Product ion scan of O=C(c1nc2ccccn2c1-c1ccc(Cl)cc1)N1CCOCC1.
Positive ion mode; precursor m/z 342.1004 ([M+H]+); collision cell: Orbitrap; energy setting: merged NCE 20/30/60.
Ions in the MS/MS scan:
above 30% of base peak: 220.0633,273.0424,342.1001
5-30%: 192.0683,227.0373
below 5%: 226.0295,255.0322
